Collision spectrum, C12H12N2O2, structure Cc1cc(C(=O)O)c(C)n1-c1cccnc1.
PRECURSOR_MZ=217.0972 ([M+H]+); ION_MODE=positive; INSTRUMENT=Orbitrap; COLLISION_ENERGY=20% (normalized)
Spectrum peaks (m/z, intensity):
strong (>30%): 173.1072 [C11H13N2+] 217.0970 [C12H13N2O2+]
weak (<5%): 132.0806 199.0863 [C12H11N2O+]
